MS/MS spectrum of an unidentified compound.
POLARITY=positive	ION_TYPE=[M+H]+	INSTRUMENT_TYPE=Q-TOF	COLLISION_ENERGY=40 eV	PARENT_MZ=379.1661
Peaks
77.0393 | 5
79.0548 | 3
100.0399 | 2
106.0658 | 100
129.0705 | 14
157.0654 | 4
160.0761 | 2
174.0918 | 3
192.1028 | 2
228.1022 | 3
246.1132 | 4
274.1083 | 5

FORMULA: C22H22N2O4
SMILES: O=C(O)C1CN(C(=O)C2CC(=O)N(c3ccccc3)C2)CC1c1ccccc1
